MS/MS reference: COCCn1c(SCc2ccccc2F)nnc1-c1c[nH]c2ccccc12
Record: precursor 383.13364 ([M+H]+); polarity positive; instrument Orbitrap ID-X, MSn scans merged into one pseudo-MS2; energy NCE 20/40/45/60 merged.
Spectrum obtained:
TALL: 216.04648 / 143.06033 / 383.13570 / 109.04470 [C7H6F+]. MEDIUM: 116.04938 [C8H6N+] / 89.03848 [C7H5+] / 83.02905 / 142.05253 / 57.01346 / 73.99324 / 325.09179 [C17H14FN4S+] / 103.04154 / 59.04909 [C3H7O+] / 130.05249 / 158.07120 / 157.06337.
